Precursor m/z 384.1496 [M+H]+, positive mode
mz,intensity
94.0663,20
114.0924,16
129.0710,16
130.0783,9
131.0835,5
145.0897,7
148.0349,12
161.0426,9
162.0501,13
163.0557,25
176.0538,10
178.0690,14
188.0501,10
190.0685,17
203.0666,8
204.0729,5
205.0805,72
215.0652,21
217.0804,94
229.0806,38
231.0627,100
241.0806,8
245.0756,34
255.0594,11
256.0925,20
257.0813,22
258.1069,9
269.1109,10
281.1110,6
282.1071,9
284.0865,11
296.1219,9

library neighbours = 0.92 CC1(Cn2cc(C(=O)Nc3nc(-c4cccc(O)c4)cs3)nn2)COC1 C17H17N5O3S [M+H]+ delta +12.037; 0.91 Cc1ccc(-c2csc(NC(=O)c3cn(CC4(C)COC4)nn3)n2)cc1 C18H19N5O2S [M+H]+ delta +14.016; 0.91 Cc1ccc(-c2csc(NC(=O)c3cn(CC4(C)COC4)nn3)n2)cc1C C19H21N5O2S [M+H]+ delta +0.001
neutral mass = 383.1416
formula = C19H21N5O2S
groups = amide, benzene ring, thiazole
smiles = Cc1ccc(-c2csc(NC(=O)c3cn(CC4(C)COC4)nn3)n2)c(C)c1
instrument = Bruker timsTOF Pro 2
collision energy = 40 eV
ccs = 202.5
